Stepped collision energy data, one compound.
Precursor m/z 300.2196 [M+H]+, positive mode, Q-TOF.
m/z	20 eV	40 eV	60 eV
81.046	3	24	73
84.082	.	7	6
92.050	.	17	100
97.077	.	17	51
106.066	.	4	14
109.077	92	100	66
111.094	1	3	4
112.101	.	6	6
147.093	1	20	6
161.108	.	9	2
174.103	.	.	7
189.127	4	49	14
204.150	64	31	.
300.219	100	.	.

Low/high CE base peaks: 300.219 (C17H26N5+) / 92.050 (C6H6N+).
Fragments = 204.150 C12H18N3+, 189.127 C11H15N3+, 147.093 C9H11N2+, 109.077 C6H9N2+, 106.066 C7H8N+, 97.077 C5H9N2+, 92.050 C6H6N+, 81.046 C4H5N2+
Formula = C17H25N5
Smiles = CC1CN(Cc2cccnc2)CCN1Cc1nccn1CC
